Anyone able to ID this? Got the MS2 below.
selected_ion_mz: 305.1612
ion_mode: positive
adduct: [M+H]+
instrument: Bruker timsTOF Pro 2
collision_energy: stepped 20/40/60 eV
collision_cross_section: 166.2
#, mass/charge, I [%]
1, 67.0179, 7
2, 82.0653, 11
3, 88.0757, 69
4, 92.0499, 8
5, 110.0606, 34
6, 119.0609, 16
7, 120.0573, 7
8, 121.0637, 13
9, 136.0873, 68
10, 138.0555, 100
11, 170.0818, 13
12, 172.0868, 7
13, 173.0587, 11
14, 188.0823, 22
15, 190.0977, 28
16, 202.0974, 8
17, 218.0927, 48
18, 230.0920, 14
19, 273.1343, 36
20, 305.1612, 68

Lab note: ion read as [M+H]+, so M = 305.1612 - 1.0073 = 304.1539 Da.
Accurate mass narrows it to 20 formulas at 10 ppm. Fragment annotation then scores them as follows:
C15H20N4O3 +1.3 ppm, 82%
C12H21FN4O4 -2.5 ppm, 64%
C10H21ClN8O +4.1 ppm, 61%
C9H21N8O2P +4.7 ppm, 75%
C12H24N4O3S -9.8 ppm, 64%
Selected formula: C15H20N4O3 (error +1.3 ppm, RDBE 8).
The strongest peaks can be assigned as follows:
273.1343 C14H17N4O2+, loss of methanol (CH4O)
218.0927 C11H12N3O2+, loss of C4H9NO
190.0977 C10H12N3O+, loss of C5H9NO2
138.0555 C7H8NO2+, loss of C8H13N3O
136.0873 C7H10N3+, loss of C8H11NO3
110.0606 C6H8NO+, loss of C9H13N3O2
88.0757 C4H10NO+, loss of C11H11N3O2
Structural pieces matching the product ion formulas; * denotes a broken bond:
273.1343 *CCN1CC(C(=O)Nc2nccnc2C2CC2)CC1=O
218.0927 *C(=O)CC(*)C(=O)Nc1nccnc1C1CC1
138.0555 *CCN1CC(C(*)=O)CC1=O
136.0873 *Nc1nccnc1C1CC1
All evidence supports C15H20N4O3 with the connectivity COCCN1CC(C(=O)Nc2nccnc2C2CC2)CC1=O.
